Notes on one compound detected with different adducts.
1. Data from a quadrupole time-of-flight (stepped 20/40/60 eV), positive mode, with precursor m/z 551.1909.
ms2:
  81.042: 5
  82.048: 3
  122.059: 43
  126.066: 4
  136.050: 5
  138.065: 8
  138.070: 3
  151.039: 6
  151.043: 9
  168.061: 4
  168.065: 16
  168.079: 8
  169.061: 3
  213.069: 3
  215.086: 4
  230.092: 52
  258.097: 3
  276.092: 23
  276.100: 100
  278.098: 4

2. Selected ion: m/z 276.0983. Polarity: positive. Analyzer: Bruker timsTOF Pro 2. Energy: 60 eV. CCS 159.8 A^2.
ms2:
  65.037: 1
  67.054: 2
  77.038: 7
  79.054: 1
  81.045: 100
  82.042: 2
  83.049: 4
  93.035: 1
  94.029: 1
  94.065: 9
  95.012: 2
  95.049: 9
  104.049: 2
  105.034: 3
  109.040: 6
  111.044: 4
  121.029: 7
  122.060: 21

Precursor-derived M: 275.0918 from 551.1909 as [2M+H]+; 275.0910 from 276.0983 as [M+H]+.
{"formula": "C13H13N3O4", "fragments": "from the [2M+H]+ precursor, 276.100 C13H14N3O4+; 138.070 C8H10O2+; 126.066 C5H8N3O+", "smiles": "O=C(O)C1c2ccoc2CCN1C(=O)Cc1ccn[nH]1"}
